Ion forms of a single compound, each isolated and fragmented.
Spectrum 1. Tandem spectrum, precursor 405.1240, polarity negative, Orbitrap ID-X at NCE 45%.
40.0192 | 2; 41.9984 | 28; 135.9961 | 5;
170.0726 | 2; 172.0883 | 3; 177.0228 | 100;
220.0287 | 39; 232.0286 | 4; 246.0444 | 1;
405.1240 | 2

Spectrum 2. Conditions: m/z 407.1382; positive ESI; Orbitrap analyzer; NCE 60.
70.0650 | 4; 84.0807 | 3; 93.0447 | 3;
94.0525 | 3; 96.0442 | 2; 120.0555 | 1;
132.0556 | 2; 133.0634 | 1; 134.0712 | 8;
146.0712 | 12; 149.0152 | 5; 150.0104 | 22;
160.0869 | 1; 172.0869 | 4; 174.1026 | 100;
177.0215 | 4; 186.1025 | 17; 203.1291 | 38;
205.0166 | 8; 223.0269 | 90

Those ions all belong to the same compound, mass 406.1313 from 405.1240 as [M-H]-, 406.1309 from 407.1382 as [M+H]+.
Q: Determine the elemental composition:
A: C21H19ClN6O
Q: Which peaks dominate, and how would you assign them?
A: from the [M+H]+ precursor, 205.0166 C10H6ClN2O+, 203.1291 C11H15N4+, 186.1025 C11H12N3+, 174.1026 C10H12N3+, 146.0712 C8H8N3+
Q: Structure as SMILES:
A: O=C(c1cc(-c2ccc(Cl)cc2)n[nH]1)N1CCCC(c2nnc3ccccn23)C1
